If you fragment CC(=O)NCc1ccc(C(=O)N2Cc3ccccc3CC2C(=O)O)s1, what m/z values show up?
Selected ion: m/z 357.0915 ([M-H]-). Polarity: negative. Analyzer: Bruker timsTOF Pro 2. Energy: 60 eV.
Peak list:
strong (>30%): 82.9940 154.0335 [C7H8NOS-] 190.0699
medium (5-30%): 91.0189 112.0213 [C5H6NS-] 117.0541 140.0178 [C6H6NOS-] 225.0621 227.0938
weak (<5%): 257.0776 [C14H13N2OS-] 263.0193 [C16H7O2S-]
